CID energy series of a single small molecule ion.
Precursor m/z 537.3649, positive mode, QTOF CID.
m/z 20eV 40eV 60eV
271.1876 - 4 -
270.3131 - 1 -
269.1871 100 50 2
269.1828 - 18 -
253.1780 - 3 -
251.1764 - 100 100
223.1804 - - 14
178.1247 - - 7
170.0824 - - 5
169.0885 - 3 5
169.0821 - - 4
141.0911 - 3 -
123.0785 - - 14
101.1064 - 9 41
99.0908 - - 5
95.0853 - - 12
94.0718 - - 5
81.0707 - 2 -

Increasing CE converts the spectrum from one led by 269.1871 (C14H25N2O3+) to one led by 251.1764 (C14H23N2O2+).
Adduct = [2M+H]+
Formula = C14H24N2O3
Smiles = CN1CCN(C(=O)CC2(CC(=O)O)CCCC2)CC1
Name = 2-{1-[2-(4-methylpiperazin-1-yl)-2-oxoethyl]cyclopentyl}acetic acid
